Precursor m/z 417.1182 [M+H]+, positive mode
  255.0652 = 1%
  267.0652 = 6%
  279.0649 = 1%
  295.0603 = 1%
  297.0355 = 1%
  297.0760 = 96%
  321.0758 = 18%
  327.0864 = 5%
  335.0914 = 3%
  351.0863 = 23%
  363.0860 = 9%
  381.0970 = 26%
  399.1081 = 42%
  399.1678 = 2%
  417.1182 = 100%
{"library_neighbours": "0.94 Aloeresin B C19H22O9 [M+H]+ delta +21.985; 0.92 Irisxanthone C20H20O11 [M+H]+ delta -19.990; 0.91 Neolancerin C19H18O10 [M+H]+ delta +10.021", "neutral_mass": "416.1107", "formula": "C21H20O9", "groups": "phenol, alcohol, benzene ring", "smiles": "C1(O)C(CO)OC(c2c(O)ccc3c(=O)c(-c4ccc(O)cc4)coc23)C(O)C1O", "name": "Puerarin", "main_family": "Fabaceae", "instrument": "Orbitrap ID-X", "collision_energy": "20% (normalized)"}
